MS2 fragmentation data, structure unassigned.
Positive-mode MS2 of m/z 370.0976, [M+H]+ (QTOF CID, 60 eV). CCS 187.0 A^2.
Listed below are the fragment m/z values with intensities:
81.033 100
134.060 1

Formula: C17H15N5O3S
Smiles: COc1ccc(-c2nc(CSc3nncn3Cc3ccco3)no2)cc1
